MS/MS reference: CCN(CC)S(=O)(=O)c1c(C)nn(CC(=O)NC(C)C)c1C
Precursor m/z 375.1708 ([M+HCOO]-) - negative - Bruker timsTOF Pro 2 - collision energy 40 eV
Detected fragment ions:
108.069|0.23 (C6H8N2-), 109.075|0.34 (C6H9N2-), 172.031|1.00 (C6H8N2O2S-), 173.039|0.86 (C6H9N2O2S-), 216.086|0.04, 230.096|0.03 (C9H16N3O2S-), 244.112|0.26 (C10H18N3O2S-)
